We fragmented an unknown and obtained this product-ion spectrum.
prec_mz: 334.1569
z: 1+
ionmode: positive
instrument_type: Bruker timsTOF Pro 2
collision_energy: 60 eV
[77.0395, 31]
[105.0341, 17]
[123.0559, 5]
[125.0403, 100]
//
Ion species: [M+H]+
Elemental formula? C17H20FN3O3
Name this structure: N-{[3-fluoro-4-(propan-2-yloxy)phenyl]methyl}-5,6-dimethyl-3-oxo-3,4-dihydropyrazine-2-carboxamide
SMILES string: Cc1nc(C(=O)NCc2ccc(OC(C)C)c(F)c2)c(=O)[nH]c1C
